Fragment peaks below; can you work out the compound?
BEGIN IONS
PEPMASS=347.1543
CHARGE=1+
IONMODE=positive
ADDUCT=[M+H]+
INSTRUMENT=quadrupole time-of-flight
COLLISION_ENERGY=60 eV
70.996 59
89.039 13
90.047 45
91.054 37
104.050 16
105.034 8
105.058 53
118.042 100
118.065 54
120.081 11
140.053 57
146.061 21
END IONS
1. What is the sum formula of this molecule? C17H22N4O2S
2. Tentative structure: CC(C)c1nc(CNCc2ccc(C(=O)NCC(N)=O)cc2)cs1
